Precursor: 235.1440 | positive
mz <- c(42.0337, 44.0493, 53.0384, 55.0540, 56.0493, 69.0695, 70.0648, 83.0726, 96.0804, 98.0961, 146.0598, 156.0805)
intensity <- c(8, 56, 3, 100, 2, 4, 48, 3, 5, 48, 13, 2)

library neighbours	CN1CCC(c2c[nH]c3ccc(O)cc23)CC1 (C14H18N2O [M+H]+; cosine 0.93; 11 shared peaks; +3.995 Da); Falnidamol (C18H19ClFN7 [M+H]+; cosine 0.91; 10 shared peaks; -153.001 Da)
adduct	[M+H]+
neutral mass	234.1368
candidate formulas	C13H18N2O2 (-0.4 ppm), C8H19ClN6 (+3.2 ppm), C6H18N8S (-3.4 ppm)
formula	C13H18N2O2
fragments	146.0598 C9H8NO+; 98.0961 C6H12N+; 70.0648 C4H8N+; 55.0540 C4H7+; 44.0493 C2H6N+
smiles	CN1CCC(Nc2ccccc2C(=O)O)CC1
name	2-[(1-methylpiperidin-4-yl)amino]benzoic acid
instrument	Orbitrap ID-X
collision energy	60% (normalized)
